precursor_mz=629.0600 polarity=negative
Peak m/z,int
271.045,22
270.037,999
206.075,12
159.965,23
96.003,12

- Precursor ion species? [2M-H]-
- MONOISOTOPIC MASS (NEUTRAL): 315.0347
- Elemental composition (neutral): C11H13N3O4S2
- Assign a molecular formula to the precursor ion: C22H25N6O8S4-
- Main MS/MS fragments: 270.037 C10H12N3O2S2-
- Can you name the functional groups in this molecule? carboxylic acid; sulfonamide; thiophene; pyrazole
- Predicted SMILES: C(=O)(O)c1sc(S(=O)(=O)N(C)c2cnn(C)c2)cc1C
- Instrument: Bruker timsTOF Pro 2
- Collision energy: 40 eV
- CCS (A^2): 224.2
